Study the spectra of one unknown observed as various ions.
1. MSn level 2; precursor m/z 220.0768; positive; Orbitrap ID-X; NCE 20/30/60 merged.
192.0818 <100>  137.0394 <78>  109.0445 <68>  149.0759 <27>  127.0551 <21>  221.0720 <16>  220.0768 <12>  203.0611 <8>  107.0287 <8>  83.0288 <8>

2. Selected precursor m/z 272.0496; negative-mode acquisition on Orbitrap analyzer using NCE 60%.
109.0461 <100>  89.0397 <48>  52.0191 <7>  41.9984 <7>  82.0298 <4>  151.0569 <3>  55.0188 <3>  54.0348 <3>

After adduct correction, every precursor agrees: 237.0801 from 220.0768 as [M+H-H2O]+, 237.0802 from 272.0496 as [M+Cl]-.
1. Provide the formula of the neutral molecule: C12H12FNO3
2. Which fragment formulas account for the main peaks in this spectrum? from the [M+H-H2O]+ precursor, 192.0818 C11H11FNO+; 137.0394 C8H6FO+; 109.0445 C7H6F+; 107.0287 C7H4F+
3. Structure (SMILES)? N(C(=O)c1cc(C)cc(F)c1)C1(C(=O)O)CC1
